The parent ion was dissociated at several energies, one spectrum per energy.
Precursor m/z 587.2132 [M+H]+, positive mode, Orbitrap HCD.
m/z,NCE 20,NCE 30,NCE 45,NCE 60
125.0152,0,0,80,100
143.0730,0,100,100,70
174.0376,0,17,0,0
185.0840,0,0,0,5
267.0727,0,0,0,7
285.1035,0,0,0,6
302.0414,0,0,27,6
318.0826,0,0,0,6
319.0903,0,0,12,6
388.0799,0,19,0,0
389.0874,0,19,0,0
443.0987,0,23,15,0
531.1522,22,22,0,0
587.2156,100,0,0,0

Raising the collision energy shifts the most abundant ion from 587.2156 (C34H36ClN2O3S+) to 125.0152 (C7H6Cl+).
1. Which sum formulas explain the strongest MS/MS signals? 531.1522 C30H28ClN2O3S+; 443.0987 C26H20ClN2OS+; 143.0730 C10H9N+; 125.0152 C7H6Cl+
2. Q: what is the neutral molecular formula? C34H35ClN2O3S
3. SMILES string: CC(C)(C)Sc1c(CC(C)(C)C(=O)O)n(Cc2ccc(Cl)cc2)c2ccc(OCc3ccc4ccccc4n3)cc12
4. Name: Quiflapon
